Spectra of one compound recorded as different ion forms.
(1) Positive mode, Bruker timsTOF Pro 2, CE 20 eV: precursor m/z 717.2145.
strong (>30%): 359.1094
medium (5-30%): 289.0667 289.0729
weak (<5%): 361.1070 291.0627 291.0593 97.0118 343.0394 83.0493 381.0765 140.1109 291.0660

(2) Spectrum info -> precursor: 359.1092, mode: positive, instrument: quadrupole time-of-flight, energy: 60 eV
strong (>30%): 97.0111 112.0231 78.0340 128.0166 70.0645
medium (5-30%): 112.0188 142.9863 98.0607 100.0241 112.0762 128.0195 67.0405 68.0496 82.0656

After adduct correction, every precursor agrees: 358.1036 from 717.2145 as [2M+H]+; 358.1019 from 359.1092 as [M+H]+.
Formula: C15H22N2O4S2
Fragments: from the [2M+H]+ precursor, 359.1094 C15H23N2O4S2+
Smiles: CC(=O)NCc1ccc(S(=O)(=O)N(CC2CCOC2)C2CC2)s1
Name: N-[(5-{cyclopropyl[(oxolan-3-yl)methyl]sulfamoyl}thiophen-2-yl)methyl]acetamide
